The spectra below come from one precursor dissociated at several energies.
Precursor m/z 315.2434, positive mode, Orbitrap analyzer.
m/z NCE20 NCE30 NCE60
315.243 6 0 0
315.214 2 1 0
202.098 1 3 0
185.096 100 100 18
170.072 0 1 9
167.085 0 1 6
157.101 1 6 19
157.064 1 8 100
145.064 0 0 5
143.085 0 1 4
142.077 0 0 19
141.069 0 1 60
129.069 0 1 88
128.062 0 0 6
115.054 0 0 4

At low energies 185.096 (C13H13O+) dominates the spectrum; 157.064 (C11H9O+) does so at high energies.
1. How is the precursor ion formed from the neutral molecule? [M+H]+
2. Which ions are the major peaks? 185.096 C13H13O+, 157.101 C12H13+, 157.064 C11H9O+, 142.077 C11H10+, 141.069 C11H9+, 129.069 C10H9+
3. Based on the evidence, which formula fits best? C20H30N2O
4. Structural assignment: CCOc1ccc2ccccc2c1CNCCCN(CC)CC
